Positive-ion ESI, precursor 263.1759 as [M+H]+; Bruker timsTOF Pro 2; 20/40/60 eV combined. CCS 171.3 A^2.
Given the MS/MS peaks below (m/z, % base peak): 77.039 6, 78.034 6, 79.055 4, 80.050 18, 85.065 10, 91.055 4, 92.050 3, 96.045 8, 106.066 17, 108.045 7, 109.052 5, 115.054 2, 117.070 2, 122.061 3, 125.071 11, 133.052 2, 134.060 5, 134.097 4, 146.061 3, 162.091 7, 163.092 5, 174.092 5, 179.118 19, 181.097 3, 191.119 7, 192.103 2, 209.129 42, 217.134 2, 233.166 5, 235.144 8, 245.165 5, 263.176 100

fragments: 209.129 C11H17N2O2+, 179.118 C10H15N2O+, 80.050 C5H6N+
formula: C15H22N2O2
smiles: CC1OCCC1NCc1ccnc(OC2CCC2)c1
